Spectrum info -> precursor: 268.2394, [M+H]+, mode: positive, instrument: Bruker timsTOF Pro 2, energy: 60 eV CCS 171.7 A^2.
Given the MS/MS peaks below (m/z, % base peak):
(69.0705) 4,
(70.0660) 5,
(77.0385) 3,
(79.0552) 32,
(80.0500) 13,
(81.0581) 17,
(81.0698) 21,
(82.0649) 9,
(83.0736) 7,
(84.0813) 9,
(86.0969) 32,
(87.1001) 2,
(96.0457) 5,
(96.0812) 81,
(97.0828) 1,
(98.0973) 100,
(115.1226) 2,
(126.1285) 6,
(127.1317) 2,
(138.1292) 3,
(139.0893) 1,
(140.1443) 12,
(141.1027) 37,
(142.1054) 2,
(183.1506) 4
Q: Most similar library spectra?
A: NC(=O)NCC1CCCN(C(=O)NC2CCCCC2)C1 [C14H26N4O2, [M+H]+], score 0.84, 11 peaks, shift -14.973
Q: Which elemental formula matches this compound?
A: C15H29N3O
Q: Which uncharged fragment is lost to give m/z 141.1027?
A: C8H17N
Q: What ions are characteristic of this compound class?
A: 84.0813 = tetrahydropyridinium (piperidine type)
Q: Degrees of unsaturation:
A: 3
Q: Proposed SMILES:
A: CC(NC(=O)NCC1CCCN(C(C)C)C1)C1CC1
Q: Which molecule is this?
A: 3-(1-cyclopropylethyl)-1-{[1-(propan-2-yl)piperidin-3-yl]methyl}urea
